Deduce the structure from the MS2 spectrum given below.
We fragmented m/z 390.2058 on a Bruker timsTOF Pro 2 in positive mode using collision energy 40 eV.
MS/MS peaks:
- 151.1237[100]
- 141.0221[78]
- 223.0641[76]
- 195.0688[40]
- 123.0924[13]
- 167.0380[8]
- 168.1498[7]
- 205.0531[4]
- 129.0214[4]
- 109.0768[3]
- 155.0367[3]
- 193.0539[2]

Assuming [M+H]+, what neutral mass results? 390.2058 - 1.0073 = 389.1985 Da.
Formula: C20H28ClN5O, +0.7 ppm, RDBE 9 (one of 69 candidates at 10 ppm).
Which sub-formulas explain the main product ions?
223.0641 C11H12ClN2O+, loss of C9H17N3
195.0688 C10H12ClN2+, loss of C10H17N3O
151.1237 C9H15N2+, loss of C11H14ClN3O
141.0221 C6H6ClN2+, loss of C14H23N3O
123.0924 C7H11N2+, loss of C13H18ClN3O
Solution: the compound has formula C20H28ClN5O and SMILES C1CN(c2ccc(Cl)cn2)CCC1C(=O)NC(C)Cc1c(C)nn(C)c1C.
Stereo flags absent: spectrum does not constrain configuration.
